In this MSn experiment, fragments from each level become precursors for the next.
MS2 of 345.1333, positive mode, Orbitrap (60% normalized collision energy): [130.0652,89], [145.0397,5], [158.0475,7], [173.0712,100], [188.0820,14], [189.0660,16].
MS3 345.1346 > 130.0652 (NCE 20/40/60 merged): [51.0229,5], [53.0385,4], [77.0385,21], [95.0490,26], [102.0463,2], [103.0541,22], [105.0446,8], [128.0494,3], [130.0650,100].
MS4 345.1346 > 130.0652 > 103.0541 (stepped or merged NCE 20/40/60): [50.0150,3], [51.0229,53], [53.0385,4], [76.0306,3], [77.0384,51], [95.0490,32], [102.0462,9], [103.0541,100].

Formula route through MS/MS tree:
C20H17N4O2+ -(C11H9N3O2)-> C9H8N+ -(CHN)-> C8H7+
Adduct: [M+H]+
Formula: C20H16N4O2
Smiles: CCc1nc2cc(-c3noc(Cc4c[nH]c5ccccc45)n3)ccc2o1
Name: 2-ETHYL-5-{5-[(1H-INDOL-3-YL)METHYL]-1,2,4-OXADIAZOL-3-YL}-1,3-BENZOXAZOLE
